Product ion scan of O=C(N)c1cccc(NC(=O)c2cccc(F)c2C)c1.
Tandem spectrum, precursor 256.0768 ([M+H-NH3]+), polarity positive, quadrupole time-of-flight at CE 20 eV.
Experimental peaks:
121.028: 0.02
137.040: 0.74
200.087: 0.06
202.066: 0.03
210.072: 0.03
213.060: 0.07
228.083: 0.17
256.077: 1.00
